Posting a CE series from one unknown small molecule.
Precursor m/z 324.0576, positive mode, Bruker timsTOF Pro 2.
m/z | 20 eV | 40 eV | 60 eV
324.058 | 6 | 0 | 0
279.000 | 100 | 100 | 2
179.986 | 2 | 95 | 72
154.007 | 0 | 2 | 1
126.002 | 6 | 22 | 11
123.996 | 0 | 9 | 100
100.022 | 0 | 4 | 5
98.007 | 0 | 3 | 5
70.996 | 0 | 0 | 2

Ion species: [M+H]+
What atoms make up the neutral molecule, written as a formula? C14H14ClN3O2S
Can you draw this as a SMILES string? CCNC(=O)c1cc(Cl)ccc1NC(=O)c1scnc1C
